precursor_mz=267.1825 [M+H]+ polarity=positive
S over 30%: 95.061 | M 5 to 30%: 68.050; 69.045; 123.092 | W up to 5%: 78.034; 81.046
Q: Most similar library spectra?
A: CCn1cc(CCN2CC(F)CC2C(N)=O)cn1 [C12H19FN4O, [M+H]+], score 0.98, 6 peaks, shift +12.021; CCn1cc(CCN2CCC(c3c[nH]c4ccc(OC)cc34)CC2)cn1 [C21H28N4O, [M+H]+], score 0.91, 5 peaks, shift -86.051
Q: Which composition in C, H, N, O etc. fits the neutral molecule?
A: C13H22N4O2
Q: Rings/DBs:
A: 5
Q: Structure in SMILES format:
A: CCn1cc(CCN2CCOC(C)C2C(N)=O)cn1
Q: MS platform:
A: Bruker timsTOF Pro 2
Q: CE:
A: 60 eV
Q: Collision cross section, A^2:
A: 160.4
